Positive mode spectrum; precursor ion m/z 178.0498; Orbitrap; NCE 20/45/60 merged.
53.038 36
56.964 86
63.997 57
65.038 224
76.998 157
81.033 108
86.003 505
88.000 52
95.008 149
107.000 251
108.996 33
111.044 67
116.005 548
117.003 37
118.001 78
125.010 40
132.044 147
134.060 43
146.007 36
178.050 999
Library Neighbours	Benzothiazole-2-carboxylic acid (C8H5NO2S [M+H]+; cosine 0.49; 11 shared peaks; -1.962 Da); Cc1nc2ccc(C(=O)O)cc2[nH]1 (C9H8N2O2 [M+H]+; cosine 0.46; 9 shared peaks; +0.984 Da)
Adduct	[M+H]+
Candidate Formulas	C9H7NO3 (-0.4 ppm), C7H9F2NS (+0.8 ppm), C4H8ClN5O (+4.4 ppm)
Formula	C9H7NO3
Precursor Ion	C9H8NO3+
Smiles	Cc1nc2ccc(C(=O)O)cc2o1
